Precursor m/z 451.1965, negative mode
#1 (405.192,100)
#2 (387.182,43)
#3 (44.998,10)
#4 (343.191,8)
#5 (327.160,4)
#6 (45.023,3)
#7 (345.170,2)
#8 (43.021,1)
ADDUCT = [M+HCOO]-
FORMULA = C22H30O7
PRECURSOR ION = C23H31O9-
FRAGMENTS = 405.192 C22H29O7-; 387.182 C22H27O6-; 44.998 CHO2-
NAME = Lasiokaurin
SMILES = O=C(C)OC1CCC(C)(C)C2C(O)C3(O)OCC12C1CCC2C(=C)C(=O)C13C2O
MAIN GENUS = Isodon
INSTRUMENT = Orbitrap ID-X
COLLISION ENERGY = NCE 15%
